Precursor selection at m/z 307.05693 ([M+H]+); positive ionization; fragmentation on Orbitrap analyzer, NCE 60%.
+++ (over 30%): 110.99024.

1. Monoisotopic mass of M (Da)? 306.0497
2. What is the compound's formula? C14H14N2O2S2
3. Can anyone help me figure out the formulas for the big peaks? 110.99024 C5H3OS+
4. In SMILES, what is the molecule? O=C(c1cccs1)N1CCN(C(=O)c2cccs2)CC1
